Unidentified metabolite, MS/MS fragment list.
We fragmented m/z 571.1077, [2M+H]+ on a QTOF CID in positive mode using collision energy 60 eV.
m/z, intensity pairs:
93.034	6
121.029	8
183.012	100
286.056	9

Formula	C12H15NO3S2
Groups	amide; thioether; benzene ring
Smiles	CS(=O)(=O)c1ccc(C(=O)N2CCSCC2)cc1
Name	4-(4-methanesulfonylbenzoyl)thiomorpholine
